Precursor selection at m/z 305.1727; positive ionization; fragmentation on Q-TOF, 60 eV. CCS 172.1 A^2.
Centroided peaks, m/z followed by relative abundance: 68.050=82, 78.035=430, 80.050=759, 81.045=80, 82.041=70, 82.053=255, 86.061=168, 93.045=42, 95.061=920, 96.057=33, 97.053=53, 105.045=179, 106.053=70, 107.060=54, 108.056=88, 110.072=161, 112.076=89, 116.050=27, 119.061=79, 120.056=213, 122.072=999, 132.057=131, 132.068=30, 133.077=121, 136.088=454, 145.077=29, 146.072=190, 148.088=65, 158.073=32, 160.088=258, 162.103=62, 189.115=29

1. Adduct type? [M+H]+
2. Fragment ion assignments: 160.088 C9H10N3+; 136.088 C7H10N3+; 122.072 C6H8N3+; 80.050 C5H6N+; 78.035 C5H4N+
3. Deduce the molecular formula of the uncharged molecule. C14H20N6O2
4. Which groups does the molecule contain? methoxy, tertiary amine, pyrrolidine
5. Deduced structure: COC1CC(c2nc(C3CC3)n[nH]2)N(Cc2noc(C)n2)C1
6. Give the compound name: 3-{[(2S,4R)-2-(3-cyclopropyl-1H-1,2,4-triazol-5-yl)-4-methoxypyrrolidin-1-yl]methyl}-5-methyl-1,2,4-oxadiazole
